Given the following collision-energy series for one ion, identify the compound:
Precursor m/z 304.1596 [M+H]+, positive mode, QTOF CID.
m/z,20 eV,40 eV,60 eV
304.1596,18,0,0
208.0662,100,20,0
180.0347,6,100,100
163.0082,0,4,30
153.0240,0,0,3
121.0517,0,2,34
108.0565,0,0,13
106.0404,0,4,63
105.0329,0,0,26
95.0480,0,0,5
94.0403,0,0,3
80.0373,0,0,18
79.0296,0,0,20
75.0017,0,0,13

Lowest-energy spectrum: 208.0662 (C8H10N5S+) on top. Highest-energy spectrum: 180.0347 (C6H6N5S+) on top.
{"fragments": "208.0662 C8H10N5S+, 180.0347 C6H6N5S+, 163.0082 C6H3N4S+, 80.0373 C4H4N2+, 79.0296 C4H3N2+", "formula": "C15H21N5S", "smiles": "CCn1c(SC2CCC(C)(C)C2)nnc1-c1cnccn1"}
